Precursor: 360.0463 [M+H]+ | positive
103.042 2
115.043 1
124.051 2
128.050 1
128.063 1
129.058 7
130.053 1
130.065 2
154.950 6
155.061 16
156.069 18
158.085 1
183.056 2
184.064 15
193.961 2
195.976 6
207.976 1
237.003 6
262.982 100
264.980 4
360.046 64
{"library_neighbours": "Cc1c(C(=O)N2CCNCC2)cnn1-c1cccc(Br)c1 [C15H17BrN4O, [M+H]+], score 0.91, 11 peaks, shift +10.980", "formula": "C15H14BrN5O", "precursor_ion": "C15H15BrN5O+", "groups": "amide, benzene ring, pyrazole, aryl bromide", "smiles": "Cc1c(C(=O)Nc2cnn(C)c2)cnn1-c1cccc(Br)c1", "name": "1-(3-bromophenyl)-5-methyl-N-(1-methyl-1H-pyrazol-4-yl)-1H-pyrazole-4-carboxamide", "instrument": "Bruker timsTOF Pro 2", "collision_energy": "20/40/60 eV combined", "ccs": "189.5"}
